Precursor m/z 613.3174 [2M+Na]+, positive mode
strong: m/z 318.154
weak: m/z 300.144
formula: C13H21N5O3
instrument: Bruker timsTOF Pro 2
collision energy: 40 eV
ccs: 245.1
